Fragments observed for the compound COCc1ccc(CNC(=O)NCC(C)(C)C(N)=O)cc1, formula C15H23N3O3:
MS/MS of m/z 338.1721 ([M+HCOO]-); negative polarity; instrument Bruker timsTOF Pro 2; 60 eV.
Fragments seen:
77.0387 2 C6H5-
86.0617 100 C4H8NO-
115.0896 10 C5H11N2O-
183.0113 6
Collision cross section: 187.1
